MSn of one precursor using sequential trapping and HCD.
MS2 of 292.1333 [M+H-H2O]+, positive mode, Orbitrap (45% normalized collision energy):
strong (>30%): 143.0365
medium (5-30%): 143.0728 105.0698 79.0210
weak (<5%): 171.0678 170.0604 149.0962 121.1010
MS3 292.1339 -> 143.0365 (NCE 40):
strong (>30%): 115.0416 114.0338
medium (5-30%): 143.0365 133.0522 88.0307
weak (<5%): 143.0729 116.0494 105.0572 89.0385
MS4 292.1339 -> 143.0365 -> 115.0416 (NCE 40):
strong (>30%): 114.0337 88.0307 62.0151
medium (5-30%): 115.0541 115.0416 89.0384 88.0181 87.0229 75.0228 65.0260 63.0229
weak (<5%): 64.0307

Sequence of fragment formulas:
C19H18NO2+ -(C10H13O)-> C9H5NO+ -(CO)-> C8H5N+
Formula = C19H19NO3
Class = Indoles and derivatives / Indolecarboxylic acids and derivatives
Smiles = Cc1ccc(C)c(OCCn2cc(C(=O)O)c3ccccc32)c1
